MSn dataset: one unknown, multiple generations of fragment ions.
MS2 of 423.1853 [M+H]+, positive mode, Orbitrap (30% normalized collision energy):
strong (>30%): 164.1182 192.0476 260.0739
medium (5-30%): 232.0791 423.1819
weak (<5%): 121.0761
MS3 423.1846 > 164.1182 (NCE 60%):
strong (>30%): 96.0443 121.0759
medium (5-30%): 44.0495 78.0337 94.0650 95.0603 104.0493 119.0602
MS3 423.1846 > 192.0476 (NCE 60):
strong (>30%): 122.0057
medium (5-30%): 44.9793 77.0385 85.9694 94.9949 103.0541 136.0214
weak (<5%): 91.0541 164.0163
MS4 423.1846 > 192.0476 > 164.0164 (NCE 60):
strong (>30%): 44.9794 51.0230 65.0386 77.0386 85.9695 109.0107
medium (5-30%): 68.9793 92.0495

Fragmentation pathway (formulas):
C23H27N4O2S+ -(C14H13NO2S)-> C9H14N3+
C23H27N4O2S+ -(C13H17N3O)-> C10H10NOS+ -(C2H4)-> C8H6NOS+
FORMULA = C23H26N4O2S
SMILES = O=C(Nc1sc2c(c1CN1CCN(c3ccccn3)CC1)CCCC2)c1ccco1
